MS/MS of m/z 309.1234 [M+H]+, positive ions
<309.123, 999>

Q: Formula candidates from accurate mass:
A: C18H16N2O3 (+0.1 ppm), C8H14F2N8O3 (+1.4 ppm), C11H16N8OS (-2.1 ppm), C13H19F3N2OS (-2.9 ppm); 22 CHNOPSFCl formulas within 5 ppm
Q: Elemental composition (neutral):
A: C18H16N2O3
Q: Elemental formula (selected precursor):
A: C18H17N2O3+
Q: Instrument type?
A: Orbitrap ID-X
Q: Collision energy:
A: NCE 20
